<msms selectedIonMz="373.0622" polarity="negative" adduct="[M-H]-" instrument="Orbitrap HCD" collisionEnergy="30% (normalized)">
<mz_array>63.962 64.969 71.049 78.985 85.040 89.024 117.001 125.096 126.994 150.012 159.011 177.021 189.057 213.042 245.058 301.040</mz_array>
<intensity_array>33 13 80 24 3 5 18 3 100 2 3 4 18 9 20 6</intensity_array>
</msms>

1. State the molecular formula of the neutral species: C15H19ClN2O5S
2. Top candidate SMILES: CC(Oc1ccc(Cl)cc1)C(=O)NNC(=O)CC1CCS(=O)(=O)C1
